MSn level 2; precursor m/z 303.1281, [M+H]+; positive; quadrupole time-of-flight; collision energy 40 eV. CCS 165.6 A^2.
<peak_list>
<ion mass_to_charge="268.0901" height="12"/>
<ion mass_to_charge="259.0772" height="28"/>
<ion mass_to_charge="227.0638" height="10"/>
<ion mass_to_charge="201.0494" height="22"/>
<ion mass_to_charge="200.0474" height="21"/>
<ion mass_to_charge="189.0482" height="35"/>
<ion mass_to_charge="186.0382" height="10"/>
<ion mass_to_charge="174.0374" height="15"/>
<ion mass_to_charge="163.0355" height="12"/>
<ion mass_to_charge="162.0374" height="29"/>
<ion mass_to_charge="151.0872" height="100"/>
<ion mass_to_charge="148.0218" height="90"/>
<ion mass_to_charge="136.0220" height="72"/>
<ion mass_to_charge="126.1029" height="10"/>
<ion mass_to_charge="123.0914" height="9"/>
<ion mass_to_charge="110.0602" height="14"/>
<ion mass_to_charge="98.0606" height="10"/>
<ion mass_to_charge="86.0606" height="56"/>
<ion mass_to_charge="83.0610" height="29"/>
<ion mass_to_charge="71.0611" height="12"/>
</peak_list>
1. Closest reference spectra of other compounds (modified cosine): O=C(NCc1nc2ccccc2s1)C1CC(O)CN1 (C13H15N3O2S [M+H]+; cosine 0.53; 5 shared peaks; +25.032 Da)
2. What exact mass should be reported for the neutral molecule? 302.1201
3. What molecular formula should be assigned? C15H18N4OS
4. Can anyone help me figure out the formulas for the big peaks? 189.0482 C10H9N2S+; 151.0872 C8H11N2O+; 148.0218 C8H6NS+; 136.0220 C7H6NS+; 86.0606 C4H8NO+
5. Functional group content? lactam, secondary amine, tertiary amine, benzene ring, thiazole
6. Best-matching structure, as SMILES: O=C1CC2(CNC2)N(Cc2nc3ccccc3s2)CCN1
